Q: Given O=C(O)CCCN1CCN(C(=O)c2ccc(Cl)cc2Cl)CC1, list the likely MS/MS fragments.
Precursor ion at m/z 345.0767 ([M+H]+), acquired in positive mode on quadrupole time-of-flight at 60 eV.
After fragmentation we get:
strong (>30%): 144.962 [C6H3Cl2+] 172.959
medium (5-30%): 108.985 [C6H2Cl+]
